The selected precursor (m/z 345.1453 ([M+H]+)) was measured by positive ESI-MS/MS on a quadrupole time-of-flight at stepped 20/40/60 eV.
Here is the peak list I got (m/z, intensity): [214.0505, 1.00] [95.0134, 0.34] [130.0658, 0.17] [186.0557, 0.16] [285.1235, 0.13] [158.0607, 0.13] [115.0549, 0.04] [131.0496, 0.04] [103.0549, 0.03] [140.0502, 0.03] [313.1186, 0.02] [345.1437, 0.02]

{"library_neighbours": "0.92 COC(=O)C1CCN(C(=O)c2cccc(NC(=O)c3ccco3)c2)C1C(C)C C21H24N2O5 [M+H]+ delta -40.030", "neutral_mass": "344.1372", "formula": "C18H20N2O5", "precursor_ion": "C18H21N2O5+", "fragments": "285.1235 C16H17N2O3+; 214.0505 C12H8NO3+; 186.0557 C11H8NO2+; 158.0607 C10H8NO+; 95.0134 C5H3O2+", "groups": "ester, amide, methoxy, benzene ring, furan", "smiles": "CCC(C)(NC(=O)c1cccc(NC(=O)c2ccco2)c1)C(=O)OC"}
